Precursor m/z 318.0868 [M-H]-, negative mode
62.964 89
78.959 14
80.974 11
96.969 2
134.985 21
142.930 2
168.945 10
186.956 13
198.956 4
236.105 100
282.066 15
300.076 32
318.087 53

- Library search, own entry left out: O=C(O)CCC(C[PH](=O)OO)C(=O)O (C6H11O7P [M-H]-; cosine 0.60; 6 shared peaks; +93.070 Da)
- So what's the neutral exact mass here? 319.0950
- State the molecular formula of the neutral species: C9H23NO7P2
- Interpreted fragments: 300.076 C9H20NO6P2-, 282.066 C9H18NO5P2-, 236.105 C9H19NO4P-, 186.956 C2H5O6P2-, 134.985 C3H4O4P-, 80.974 H2O3P-, 78.959 O3P-, 62.964 O2P-
- Compound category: Organic phosphonic acids and derivatives / Bisphosphonates
- What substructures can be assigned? alcohol, tertiary amine
- Can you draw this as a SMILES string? OC(CCN(C)CCCCC)(P(=O)(O)O)P(=O)(O)O
- So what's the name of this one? Ibandronic Acid
- Instrument: Orbitrap ID-X
- Which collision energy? NCE 20/30/60 merged
